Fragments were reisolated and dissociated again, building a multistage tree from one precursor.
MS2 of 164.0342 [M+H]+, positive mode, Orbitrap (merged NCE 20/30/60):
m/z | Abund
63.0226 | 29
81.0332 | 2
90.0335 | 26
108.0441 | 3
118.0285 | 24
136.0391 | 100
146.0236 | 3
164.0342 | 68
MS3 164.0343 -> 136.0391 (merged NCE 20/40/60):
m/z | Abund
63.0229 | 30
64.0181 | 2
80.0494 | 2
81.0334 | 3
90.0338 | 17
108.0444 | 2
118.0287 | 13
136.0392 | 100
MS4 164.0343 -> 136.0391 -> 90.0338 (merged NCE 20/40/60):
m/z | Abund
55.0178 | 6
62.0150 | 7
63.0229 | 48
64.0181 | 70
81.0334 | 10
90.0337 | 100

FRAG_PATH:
C8H6NO3+ -(CO)-> C7H6NO2+ -(CH2O2)-> C6H4N+
{"formula": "C8H5NO3", "smiles": "O=C(O)c1nccc2occc12"}
